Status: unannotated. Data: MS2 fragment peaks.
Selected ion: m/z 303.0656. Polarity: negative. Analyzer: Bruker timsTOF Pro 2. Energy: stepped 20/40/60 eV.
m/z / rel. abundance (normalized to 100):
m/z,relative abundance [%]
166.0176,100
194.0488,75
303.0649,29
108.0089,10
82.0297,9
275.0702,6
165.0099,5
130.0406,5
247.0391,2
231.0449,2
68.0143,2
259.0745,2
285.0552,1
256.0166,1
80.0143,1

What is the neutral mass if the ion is [M-H]-? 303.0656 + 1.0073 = 304.0729 Da.
Of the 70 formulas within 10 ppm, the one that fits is C14H13ClN4O2 (+0.6 ppm, RDBE 10).
Product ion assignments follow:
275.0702 C13H12ClN4O-, loss of carbon monoxide (CO)
194.0488 C9H9ClN3-, loss of C5H3NO2
166.0176 C7H5ClN3-, loss of C7H7NO2
108.0089 C5H2NO2-, loss of C9H10ClN3
82.0297 C4H4NO-, loss of C10H8ClN3O
Substructure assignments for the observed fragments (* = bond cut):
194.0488 *Nc1nc2cc(Cl)ccc2n1CC
166.0176 *Nc1nc2cc(Cl)ccc2n1*
108.0089 *C(=O)Cc1ccon1
82.0297 *Cc1ccon1
So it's CCn1c(NC(=O)Cc2ccon2)nc2cc(Cl)ccc21, which fits C14H13ClN4O2.
